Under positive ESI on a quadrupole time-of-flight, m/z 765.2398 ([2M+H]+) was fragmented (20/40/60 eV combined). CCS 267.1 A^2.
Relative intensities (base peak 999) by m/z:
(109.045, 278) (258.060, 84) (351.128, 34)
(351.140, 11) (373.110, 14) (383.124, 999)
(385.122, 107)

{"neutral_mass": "382.1163", "precursor_ion": "C36H41F4N4O6S2+", "fragments": "383.124 C18H21F2N2O3S+; 109.045 C7H6F+", "diagnostic_ions": "109.045 = fluorobenzyl", "formula": "C18H20F2N2O3S", "rdbe": "9", "groups": "amide; sulfonamide; benzene ring; aryl fluoride", "smiles": "CCN(CC)S(=O)(=O)c1ccc(F)c(C(=O)NCc2ccc(F)cc2)c1"}
